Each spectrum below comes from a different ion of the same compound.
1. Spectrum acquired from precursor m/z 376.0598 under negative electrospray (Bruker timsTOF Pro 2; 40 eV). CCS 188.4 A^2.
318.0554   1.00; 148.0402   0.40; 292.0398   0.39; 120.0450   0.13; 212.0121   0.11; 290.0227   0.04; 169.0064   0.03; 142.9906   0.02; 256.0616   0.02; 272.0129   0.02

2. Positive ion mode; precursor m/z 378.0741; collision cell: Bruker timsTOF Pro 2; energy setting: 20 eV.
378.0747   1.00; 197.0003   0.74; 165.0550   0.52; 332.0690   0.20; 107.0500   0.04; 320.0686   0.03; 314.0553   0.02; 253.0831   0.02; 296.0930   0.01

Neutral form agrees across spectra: 377.0671 from 376.0598 as [M-H]-; 377.0668 from 378.0741 as [M+H]+.
{"formula": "C18H16ClNO6", "fragments": "from the [M-H]- precursor, 318.0554 C16H13ClNO4-; 292.0398 C14H11ClNO4-; 212.0121 C9H7ClNO3-; 148.0402 C8H6NO2-; 120.0450 C7H6NO-", "smiles": "O=C(O)COc1cccc(CNC(=O)c2cc(Cl)c3c(c2)OCCO3)c1"}
